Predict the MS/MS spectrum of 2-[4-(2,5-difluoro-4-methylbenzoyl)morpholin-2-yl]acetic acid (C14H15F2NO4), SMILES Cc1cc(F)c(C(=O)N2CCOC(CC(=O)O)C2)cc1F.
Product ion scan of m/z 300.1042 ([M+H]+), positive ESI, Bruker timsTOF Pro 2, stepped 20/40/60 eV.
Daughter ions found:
over 30%: 155.031. 5 to 30%: 127.036, 240.084, 282.094, 300.104, 101.021. up to 5%: 107.030, 128.072.
CCS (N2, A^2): 161.5
